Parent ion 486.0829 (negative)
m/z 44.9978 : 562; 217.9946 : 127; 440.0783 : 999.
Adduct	[M+HCOO]-
Formula	C18H23N3O4S3
Fragments	440.0783 C18H22N3O4S3-; 217.9946 C7H8NO3S2-
Smiles	CN(C)C(=O)c1csc(S(=O)(=O)N2CCC(C(=O)NCc3cccs3)CC2)c1
Name	1-{[4-(DIMETHYLCARBAMOYL)THIOPHEN-2-YL]SULFONYL}-N-[(THIOPHEN-2-YL)METHYL]PIPERIDINE-4-CARBOXAMIDE
Instrument	Orbitrap ID-X
Collision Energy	NCE 20%
